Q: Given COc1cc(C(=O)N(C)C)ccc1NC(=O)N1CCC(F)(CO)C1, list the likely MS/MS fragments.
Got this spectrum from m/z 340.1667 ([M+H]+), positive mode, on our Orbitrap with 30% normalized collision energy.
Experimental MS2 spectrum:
tall: [120.0817 [C5H11FNO+] 146.0610 [C6H9FNO2+]]
medium: [72.0441 [C3H6NO+] 82.0648 [C5H8N+] 100.0754 [C5H10NO+] 150.0549 [C8H8NO2+] 176.0342 [C9H6NO3+] 176.0505 195.1129 [C10H15N2O2+] 221.0924 [C11H13N2O3+] 295.1097 [C14H16FN2O4+]]
short: [70.0648 [C4H8N+] 73.0445 [C4H6F+] 83.0489 [C5H7O+] 116.0506 [C5H7FNO+]]
